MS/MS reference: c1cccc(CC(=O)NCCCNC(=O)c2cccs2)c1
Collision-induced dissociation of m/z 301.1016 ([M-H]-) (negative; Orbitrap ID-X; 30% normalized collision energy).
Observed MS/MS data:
301.1007 4 = C16H17N2O2S-, 217.0972 12 = C12H13N2O2-, 209.0381 2 = C9H9N2O2S-, 183.0588 97 = C8H11N2OS-, 117.0339 5 = C8H5O-, 91.0546 11 = C7H7-, 82.9955 67 = C4H3S-, 41.9980 100 = CNO-
